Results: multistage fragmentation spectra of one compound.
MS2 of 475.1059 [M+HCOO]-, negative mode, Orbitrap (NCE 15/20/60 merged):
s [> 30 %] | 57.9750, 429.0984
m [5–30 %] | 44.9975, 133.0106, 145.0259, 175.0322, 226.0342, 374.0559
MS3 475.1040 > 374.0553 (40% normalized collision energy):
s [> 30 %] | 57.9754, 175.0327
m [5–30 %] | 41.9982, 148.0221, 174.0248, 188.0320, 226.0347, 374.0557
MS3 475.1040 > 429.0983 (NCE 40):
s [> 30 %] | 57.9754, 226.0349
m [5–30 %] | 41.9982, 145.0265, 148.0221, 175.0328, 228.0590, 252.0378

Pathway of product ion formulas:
C22H18F3N4O3S- -(CH2O2)-> C21H16F3N4OS-
{"formula": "C21H17F3N4OS", "smiles": "CCc1nn2c(CNC(=O)c3ccc(C(F)(F)F)cc3)c(-c3ccccc3)nc2s1", "name": "N-({2-ETHYL-6-PHENYLIMIDAZO[2,1-B][1,3,4]THIADIAZOL-5-YL}METHYL)-4-(TRIFLUOROMETHYL)BENZAMIDE"}
